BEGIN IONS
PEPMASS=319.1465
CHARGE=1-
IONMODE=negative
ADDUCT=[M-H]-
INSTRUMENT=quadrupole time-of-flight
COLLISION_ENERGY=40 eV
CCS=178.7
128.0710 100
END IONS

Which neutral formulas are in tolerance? C17H21FN2O3 (+0.5 ppm), C15H23F3N2S (+1.2 ppm), C11H23F3N2O5 (-6.7 ppm), C15H18F2N6 (-7.3 ppm); 33 CHNOPSFCl formulas within 10 ppm. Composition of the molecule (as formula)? C17H21FN2O3. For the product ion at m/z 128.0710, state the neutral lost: C11H10FNO. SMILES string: C1(NC(=O)N2CCCC(C(=O)O)C2)CC(c2cccc(F)c2)C1.
